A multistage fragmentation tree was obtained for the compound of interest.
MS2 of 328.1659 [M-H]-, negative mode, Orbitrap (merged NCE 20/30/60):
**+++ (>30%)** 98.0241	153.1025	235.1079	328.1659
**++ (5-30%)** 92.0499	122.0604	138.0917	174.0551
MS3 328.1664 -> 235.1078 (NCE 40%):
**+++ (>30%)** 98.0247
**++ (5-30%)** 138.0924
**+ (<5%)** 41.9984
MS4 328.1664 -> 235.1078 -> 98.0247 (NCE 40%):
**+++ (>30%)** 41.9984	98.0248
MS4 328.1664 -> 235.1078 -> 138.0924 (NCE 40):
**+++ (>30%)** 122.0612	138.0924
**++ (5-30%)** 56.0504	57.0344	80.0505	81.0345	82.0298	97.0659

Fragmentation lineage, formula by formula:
C18H22N3O3- -(C6H7N)-> C12H15N2O3- -(C8H11NO)-> C4H4NO2-
C18H22N3O3- -(C6H7N)-> C12H15N2O3- -(C4H3NO2)-> C8H12NO-
Formula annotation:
C18H23N3O3
Canonical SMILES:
CC1(C)CC(=O)CC(=NNC(=O)CCC(=O)Nc2ccccc2)C1
